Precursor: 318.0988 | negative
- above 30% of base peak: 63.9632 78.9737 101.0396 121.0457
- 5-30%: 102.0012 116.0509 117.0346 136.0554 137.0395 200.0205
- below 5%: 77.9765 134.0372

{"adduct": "[M-H]-", "neutral_mass": "319.1054", "candidate_formulas": "C9H23ClN3O5P (-1.0 ppm), C9H23ClFN5S2 (-2.1 ppm), C14H19F2NO3S (+2.2 ppm), C15H18N3O3P (-7.8 ppm); 55 CHNOPSFCl formulas within 10 ppm", "formula": "C14H19F2NO3S", "fragments": "121.0457 C8H6F-, 101.0396 C8H5-, 78.9737 HNO2S-, 77.9765 CH2O2S-, 63.9632 O2S-", "smiles": "O=S(=O)(Cc1ccc(C(F)F)cc1)NC1CCCCC1O", "instrument": "Bruker timsTOF Pro 2", "collision_energy": "60 eV", "ccs": "171.6"}
